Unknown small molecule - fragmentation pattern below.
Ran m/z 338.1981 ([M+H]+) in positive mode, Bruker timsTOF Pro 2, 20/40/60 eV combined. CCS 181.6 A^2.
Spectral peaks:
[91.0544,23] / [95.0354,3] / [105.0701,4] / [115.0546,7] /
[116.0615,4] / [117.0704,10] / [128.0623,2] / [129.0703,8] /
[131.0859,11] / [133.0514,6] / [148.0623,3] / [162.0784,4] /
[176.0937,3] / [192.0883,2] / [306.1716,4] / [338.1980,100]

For [M+H]+ the neutral molecule weighs 338.1981 - 1.0073 = 337.1908.
Q: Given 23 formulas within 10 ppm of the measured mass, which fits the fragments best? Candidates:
C19H23N5O +1.7 ppm, 96%
C16H24FN5O2 -1.7 ppm, 96%
C16H27N5OS -8.3 ppm, 92%
Coverage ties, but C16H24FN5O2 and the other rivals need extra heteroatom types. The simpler C19H23N5O is right (+1.7 ppm; RDBE 11).
Fragment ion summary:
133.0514 C6H5N4+, loss of C13H19NO
131.0859 C10H11+, loss of C9H13N5O
129.0703 C10H9+, loss of C9H15N5O
117.0704 C9H9+, loss of C10H15N5O
115.0546 C9H7+, loss of C10H17N5O
105.0701 C8H9+, loss of C11H15N5O
91.0544 C7H7+, loss of C12H17N5O; benzyl/tropylium
Pieces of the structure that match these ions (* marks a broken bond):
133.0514 *Cc1cc(*)n2ncnc2n1
91.0544 *C(*)c1ccccc1
Our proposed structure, COCc1cc(N2CCCC(c3ccccc3)CC2)n2ncnc2n1, matches the formula C19H23N5O.
